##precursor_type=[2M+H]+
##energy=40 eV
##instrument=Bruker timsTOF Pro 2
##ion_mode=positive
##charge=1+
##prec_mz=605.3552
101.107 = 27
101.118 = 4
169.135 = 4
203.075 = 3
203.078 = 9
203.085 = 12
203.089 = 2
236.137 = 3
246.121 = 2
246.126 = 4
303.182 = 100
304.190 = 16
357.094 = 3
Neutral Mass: 302.1743
Formula: C16H22N4O2
Fragments: 303.182 C16H23N4O2+; 246.126 C13H16N3O2+; 169.135 C9H17N2O+; 101.118 C6H15N+; 101.107 C5H13N2+
Rdbe: 8
Smiles: CC1CN(C(=O)CCCc2ccc3[nH]c(=O)[nH]c3c2)CCN1
